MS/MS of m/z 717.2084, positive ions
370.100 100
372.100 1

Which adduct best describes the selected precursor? [2M+Na]+. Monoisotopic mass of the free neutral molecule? 347.1093. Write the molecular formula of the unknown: C14H16F3N3O4. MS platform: Bruker timsTOF Pro 2. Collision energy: 40 eV. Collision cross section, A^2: 236.3.
